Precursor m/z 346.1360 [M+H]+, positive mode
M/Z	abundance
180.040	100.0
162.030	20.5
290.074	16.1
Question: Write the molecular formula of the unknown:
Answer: C18H17F2N3O2
Question: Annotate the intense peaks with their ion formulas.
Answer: 290.074 C14H10F2N3O2+; 162.030 C7H4N3O2+
Question: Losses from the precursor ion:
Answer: C4H8 (butene) to 290.074
Question: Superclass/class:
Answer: Organic oxygen compounds > Organooxygen compounds > Carbonyl compounds
Question: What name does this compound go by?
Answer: 4GF4A623RF
Question: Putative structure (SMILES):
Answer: CCCCOc1c(C(=O)c2c(F)cc(C)cc2F)cnc2[nH]ncc12
Question: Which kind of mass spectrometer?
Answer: Orbitrap ID-X
Question: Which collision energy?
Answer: NCE 30
